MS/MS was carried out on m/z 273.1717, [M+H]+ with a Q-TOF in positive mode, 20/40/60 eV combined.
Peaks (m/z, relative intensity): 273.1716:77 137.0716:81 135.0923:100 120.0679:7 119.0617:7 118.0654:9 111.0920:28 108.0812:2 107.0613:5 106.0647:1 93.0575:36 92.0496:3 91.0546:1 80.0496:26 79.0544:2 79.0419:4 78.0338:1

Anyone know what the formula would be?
C15H20N4O
Which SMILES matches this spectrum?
CCN(Cc1ccncc1)C(=O)c1c(C)nn(C)c1C
